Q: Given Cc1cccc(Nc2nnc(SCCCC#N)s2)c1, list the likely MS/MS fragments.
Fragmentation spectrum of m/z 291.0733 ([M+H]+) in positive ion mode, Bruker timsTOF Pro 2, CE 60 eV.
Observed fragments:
165.048 | 20%; 164.040 | 7%; 163.033 | 10%; 150.038 | 15%; 150.025 | 11%; 149.030 | 8%; 136.021 | 4%; 133.075 | 15%; 132.068 | 24%; 131.061 | 30%; 123.027 | 13%; 118.053 | 32%; 106.065 | 43%; 105.057 | 8%; 104.050 | 13%; 91.054 | 100%; 79.054 | 24%; 77.039 | 34%; 75.001 | 4%; 65.039 | 6%
Collision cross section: 165.8
